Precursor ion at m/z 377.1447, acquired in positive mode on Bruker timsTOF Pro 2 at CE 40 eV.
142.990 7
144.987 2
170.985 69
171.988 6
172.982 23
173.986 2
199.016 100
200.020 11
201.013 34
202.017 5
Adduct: [M+H]+
Neutral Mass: 376.1365
Candidate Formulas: C18H27ClFO3P (+1.0 ppm), C17H23ClF2N2O3 (+2.4 ppm), C9H20F3N8O3P (+7.0 ppm), C14H17FN10S (+8.5 ppm), C17H29ClN2OS2 (-9.5 ppm); 115 CHNOPSFCl formulas within 10 ppm
Formula: C17H23ClF2N2O3
Groups: amide, secondary amine, benzene ring, piperazine, aryl chloride
Name: 1-(3-chloro-5-ethoxy-4-propoxybenzoyl)-2-(difluoromethyl)piperazine
Smiles: CCCOc1c(Cl)cc(C(=O)N2CCNCC2C(F)F)cc1OCC
